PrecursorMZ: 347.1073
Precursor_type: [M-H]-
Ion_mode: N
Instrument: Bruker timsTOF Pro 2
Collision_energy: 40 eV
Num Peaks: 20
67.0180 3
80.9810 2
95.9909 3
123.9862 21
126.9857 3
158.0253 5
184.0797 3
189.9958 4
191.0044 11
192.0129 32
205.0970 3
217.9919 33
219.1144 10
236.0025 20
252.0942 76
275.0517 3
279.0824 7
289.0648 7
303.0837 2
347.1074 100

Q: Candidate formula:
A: C17H20N2O4S
Q: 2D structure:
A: CC1CN(C(=O)c2ccsc2NC(=O)c2ccco2)CC(C)(C)O1
